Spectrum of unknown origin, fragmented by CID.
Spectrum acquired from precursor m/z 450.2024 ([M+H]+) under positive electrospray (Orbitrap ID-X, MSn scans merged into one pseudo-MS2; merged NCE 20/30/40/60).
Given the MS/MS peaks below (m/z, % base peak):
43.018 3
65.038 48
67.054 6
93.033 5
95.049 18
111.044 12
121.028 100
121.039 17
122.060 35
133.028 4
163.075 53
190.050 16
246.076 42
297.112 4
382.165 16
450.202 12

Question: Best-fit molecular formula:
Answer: C25H27N3O5
Question: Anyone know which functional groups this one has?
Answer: lactam; ketone; benzene ring; furan; imidazole
Question: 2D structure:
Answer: CCCOc1ccc(C(O)=C2C(=O)C(=O)N(CCCn3ccnc3)C2c2ccc(C)o2)cc1
